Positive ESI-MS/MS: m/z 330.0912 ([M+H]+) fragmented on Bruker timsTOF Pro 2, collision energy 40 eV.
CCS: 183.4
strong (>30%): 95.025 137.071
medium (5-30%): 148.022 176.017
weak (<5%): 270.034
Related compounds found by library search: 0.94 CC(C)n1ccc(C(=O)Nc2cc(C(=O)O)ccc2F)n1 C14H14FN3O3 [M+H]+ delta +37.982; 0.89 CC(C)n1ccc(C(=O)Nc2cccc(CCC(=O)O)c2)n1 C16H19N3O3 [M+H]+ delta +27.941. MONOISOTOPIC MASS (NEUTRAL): 329.0834. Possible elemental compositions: C16H15N3O3S (+1.6 ppm), C9H18ClFN5O3P (+5.9 ppm), C18H13F2NO3 (-7.4 ppm); 69 CHNOPSFCl formulas within 10 ppm. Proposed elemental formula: C16H15N3O3S. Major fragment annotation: 176.017 C9H6NOS+, 148.022 C8H6NS+, 137.071 C7H9N2O+, 95.025 C4H3N2O+. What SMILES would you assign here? CC(C)n1ccc(C(=O)Nc2ccc3sc(C(=O)O)cc3c2)n1. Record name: 5-[1-(propan-2-yl)-1H-pyrazole-3-amido]-1-benzothiophene-2-carboxylic acid.
